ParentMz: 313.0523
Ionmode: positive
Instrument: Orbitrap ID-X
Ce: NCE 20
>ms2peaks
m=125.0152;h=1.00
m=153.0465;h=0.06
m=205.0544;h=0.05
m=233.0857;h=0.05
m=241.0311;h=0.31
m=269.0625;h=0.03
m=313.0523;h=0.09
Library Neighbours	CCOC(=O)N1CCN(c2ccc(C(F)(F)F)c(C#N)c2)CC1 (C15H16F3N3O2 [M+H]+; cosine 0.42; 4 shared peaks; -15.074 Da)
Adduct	[M+H]+
Neutral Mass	312.0448
Candidate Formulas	C12H13ClN4O2S (+0.8 ppm), C12H15F3O2S2 (-4.9 ppm), C7H13ClF4N4OS (+5.0 ppm); 41 CHNOPSFCl formulas within 5 ppm
Formula	C12H13ClN4O2S
Neutral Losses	CO2 (carbon dioxide) to 269.0625
Diagnostic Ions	125.0152 = chlorobenzyl
Smiles	CCOC(=O)Nc1nc(SCc2ccc(Cl)cc2)n[nH]1
Name	ethyl 5-[(4-chlorobenzyl)sulfanyl]-4H-1,2,4-triazol-3-ylcarbamate
